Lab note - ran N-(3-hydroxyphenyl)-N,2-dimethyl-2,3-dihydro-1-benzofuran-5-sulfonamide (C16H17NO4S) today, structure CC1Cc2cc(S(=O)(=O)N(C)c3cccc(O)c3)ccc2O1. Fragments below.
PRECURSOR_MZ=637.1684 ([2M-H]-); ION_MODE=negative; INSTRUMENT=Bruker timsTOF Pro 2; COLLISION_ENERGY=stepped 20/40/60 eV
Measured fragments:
318.080, 100; 196.020, 25; 148.053, 12; 132.058, 9
Ion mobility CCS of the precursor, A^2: 246.6
